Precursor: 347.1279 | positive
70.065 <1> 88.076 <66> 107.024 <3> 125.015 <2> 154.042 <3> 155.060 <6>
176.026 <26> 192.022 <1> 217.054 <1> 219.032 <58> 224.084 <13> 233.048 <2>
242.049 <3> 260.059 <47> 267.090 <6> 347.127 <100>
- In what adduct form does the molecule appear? [M+H]+
- Theoretical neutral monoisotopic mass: 346.1197
- Formula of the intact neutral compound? C17H19ClN4O2
- Precursor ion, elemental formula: C17H20ClN4O2+
- Main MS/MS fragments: 260.059 C13H11ClN3O+; 224.084 C12H15ClNO+; 176.026 C10H7ClN+; 88.076 C4H10NO+
- In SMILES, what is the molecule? Cc1nc(C#N)c(NCC(c2ccccc2Cl)N2CCOCC2)o1
- Can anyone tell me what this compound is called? 5-{[2-(2-chlorophenyl)-2-(morpholin-4-yl)ethyl]amino}-2-methyl-1,3-oxazole-4-carbonitrile
- MS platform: Bruker timsTOF Pro 2
- Which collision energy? 20 eV
